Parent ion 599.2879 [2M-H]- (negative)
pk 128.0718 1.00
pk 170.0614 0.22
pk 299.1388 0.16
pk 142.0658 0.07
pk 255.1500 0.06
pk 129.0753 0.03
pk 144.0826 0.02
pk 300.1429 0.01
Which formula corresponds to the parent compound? C17H20N2O3
Main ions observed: 299.1388 C17H19N2O3-; 255.1500 C16H19N2O-; 170.0614 C11H8NO-; 142.0658 C10H8N-; 128.0718 C6H10NO2-
Canonical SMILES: Cc1cccc2[nH]cc(CC(=O)N3CCC(C(=O)O)CC3)c12
Name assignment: 1-[2-(4-methyl-1H-indol-3-yl)acetyl]piperidine-4-carboxylic acid
Instrument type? Bruker timsTOF Pro 2
Energy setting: 60 eV
Collision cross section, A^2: 244.7
